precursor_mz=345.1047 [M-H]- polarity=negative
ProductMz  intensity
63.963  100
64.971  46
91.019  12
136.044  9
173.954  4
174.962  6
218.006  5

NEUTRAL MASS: 346.1118
CANDIDATE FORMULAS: C15H23ClN2O3S (+0.5 ppm), C13H19FN4O4S (+2.5 ppm), C10H21Cl2FN6O2 (+9.4 ppm); 90 CHNOPSFCl formulas within 10 ppm
FORMULA: C15H23ClN2O3S
NAME: N-tert-butyl-4-chloro-3-(diethylsulfamoyl)benzamide
SMILES: CCN(CC)S(=O)(=O)c1cc(C(=O)NC(C)(C)C)ccc1Cl
INSTRUMENT: Bruker timsTOF Pro 2
COLLISION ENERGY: 60 eV
CCS: 180.3
